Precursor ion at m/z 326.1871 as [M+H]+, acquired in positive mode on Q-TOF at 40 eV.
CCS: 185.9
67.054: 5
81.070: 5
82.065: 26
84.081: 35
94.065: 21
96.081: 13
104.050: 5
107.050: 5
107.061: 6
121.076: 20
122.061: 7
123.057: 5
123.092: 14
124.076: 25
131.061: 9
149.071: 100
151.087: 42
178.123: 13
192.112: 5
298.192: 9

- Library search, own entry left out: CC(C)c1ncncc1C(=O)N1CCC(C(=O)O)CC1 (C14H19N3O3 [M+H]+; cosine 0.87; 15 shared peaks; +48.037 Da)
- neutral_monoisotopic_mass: 325.1790
- Candidate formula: C19H23N3O2
- Major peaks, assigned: 151.087 C8H11N2O+; 149.071 C8H9N2O+; 84.081 C5H10N+
- Assigned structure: CC(C)c1ncncc1C(=O)N1CCC(Oc2ccccc2)CC1
